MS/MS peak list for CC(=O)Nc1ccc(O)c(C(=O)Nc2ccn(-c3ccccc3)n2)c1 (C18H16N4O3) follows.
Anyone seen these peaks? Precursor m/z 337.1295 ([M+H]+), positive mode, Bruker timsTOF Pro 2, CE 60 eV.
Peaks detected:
strong (>30%): 160.0875 143.0608 106.0656 116.0496 118.0652 133.0759 91.0549 117.0573 119.0620 77.0387 80.0496 108.0447 104.0498
medium (5-30%): 132.0688 92.0499 142.0528
Ion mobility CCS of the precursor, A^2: 185.3
